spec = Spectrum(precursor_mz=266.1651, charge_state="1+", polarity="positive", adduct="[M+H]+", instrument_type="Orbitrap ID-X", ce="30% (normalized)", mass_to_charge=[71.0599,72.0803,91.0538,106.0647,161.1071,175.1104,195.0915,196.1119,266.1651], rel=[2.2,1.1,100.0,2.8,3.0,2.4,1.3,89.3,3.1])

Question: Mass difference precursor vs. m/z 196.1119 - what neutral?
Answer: C3H6N2
Question: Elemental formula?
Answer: C17H19N3
Question: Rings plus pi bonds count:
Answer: 10
Question: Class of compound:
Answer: Benzene and substituted derivatives / Phenylmethylamines
Question: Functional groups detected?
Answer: aniline nitrogen; benzene ring
Question: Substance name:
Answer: antazoline
Question: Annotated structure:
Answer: c1ccc(CN(CC2=NCCN2)c2ccccc2)cc1
